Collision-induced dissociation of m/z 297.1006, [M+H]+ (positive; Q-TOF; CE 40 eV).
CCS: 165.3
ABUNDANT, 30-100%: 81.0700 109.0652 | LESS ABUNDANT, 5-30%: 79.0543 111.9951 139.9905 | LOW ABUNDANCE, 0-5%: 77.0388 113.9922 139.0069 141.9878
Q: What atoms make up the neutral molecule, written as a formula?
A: C14H17ClN2O3
Q: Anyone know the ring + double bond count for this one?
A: 7
Q: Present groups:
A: ester; amide; methoxy; pyridine; aryl chloride
Q: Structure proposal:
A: COC(=O)C1CCCCC1NC(=O)c1ccc(Cl)cn1
